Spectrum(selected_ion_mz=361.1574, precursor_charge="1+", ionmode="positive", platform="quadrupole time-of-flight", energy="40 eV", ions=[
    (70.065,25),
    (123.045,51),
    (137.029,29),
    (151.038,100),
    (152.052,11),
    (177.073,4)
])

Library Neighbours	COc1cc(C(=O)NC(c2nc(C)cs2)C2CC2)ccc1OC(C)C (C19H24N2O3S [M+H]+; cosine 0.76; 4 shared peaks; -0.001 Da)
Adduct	[M+H]+
Formula	C19H24N2O3S
Fragments	152.052 C8H10NS+; 137.029 C7H7NS+
Smiles	CC(C)Oc1ccccc1CNc1cccc(S(=O)(=O)NC2CC2)c1
